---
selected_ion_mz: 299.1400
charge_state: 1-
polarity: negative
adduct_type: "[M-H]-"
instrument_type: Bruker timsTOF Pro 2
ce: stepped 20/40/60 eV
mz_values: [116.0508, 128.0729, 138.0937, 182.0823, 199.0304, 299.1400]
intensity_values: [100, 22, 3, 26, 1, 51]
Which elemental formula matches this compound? C17H20N2O3. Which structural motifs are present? carboxylic acid, amide, benzene ring, indole. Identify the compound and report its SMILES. c1cccc2c1ccn2CCC(=O)NC1CCC(C(=O)O)C1.
